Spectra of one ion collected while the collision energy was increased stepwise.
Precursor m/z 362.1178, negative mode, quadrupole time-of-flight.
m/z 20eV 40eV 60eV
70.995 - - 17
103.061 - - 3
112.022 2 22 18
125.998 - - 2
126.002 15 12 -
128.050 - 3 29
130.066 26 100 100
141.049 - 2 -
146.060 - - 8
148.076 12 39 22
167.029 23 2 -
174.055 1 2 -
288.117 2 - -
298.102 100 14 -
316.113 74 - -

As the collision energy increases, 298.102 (C16H16N3OS-) gives way to 130.066 (C9H8N-) as the dominant ion.
adduct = [M+HCOO]-
fragments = 316.113 C16H18N3O2S-, 298.102 C16H16N3OS-, 167.029 C7H7N2OS-, 148.076 C9H10NO-, 130.066 C9H8N-, 112.022 C5H6NS-
formula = C16H19N3O2S
smiles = Cc1nc(C)c(CNC(=O)NC2c3ccccc3CC2O)s1
